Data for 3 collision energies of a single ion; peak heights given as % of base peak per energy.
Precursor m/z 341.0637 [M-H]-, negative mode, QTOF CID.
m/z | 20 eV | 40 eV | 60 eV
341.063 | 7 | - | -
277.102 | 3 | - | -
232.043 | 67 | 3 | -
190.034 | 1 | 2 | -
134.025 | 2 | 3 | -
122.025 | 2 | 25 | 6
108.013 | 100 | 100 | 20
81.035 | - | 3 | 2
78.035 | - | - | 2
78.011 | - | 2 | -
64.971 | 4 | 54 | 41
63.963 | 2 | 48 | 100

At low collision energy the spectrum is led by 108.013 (C2H6NO2S-); at high energy, 63.963 (O2S-) takes over.
Question: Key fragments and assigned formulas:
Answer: 232.043 C12H10NO2S-, 122.025 C6H4NO2-, 108.013 C2H6NO2S-, 64.971 HO2S-, 63.963 O2S-
Question: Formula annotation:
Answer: C14H18N2O4S2
Question: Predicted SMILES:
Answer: C(=O)(NCc1ccc(C)s1)c1cc(S(=O)(=O)N(C)C)oc1C
